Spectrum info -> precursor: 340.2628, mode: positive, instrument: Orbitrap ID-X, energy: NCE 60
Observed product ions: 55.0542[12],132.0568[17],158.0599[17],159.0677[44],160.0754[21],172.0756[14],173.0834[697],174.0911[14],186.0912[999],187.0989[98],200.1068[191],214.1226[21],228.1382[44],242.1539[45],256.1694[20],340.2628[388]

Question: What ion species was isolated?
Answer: [M+H]+
Question: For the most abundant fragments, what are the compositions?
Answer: 242.1539 C16H20NO+; 200.1068 C13H14NO+; 187.0989 C12H13NO+; 186.0912 C12H12NO+; 173.0834 C11H11NO+
Question: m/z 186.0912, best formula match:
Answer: C12H12NO+
Question: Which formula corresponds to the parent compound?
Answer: C23H33NO
Question: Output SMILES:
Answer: CCCCC=CCCCCCCCc1cc(=O)c2ccccc2n1C
Question: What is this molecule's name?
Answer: Evocarpine
